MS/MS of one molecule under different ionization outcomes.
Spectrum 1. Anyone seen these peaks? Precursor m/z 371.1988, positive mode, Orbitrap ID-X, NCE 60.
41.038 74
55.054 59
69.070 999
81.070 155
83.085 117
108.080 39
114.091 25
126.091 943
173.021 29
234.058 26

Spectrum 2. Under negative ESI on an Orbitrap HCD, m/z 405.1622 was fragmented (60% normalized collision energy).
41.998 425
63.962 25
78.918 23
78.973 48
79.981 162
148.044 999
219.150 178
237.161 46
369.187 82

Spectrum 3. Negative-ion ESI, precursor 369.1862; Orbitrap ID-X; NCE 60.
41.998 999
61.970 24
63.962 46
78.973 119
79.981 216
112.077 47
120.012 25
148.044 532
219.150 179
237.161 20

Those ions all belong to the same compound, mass 370.1915 from 371.1988 as [M+H]+, 370.1928 from 405.1622 as [M+Cl]-, 370.1935 from 369.1862 as [M-H]-.
1. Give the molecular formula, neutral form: C18H30N2O4S
2. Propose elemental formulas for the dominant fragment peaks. from the [M+Cl]- precursor, 369.187 C18H29N2O4S-; 219.150 C13H19N2O-; 148.044 C5H10NO2S-; 79.981 H2NO2S-; 41.998 CNO-
3. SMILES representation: O=C(NC1CCC(C(=O)NS(=O)(=O)CC2CCC2)CC1)C1CCCC1
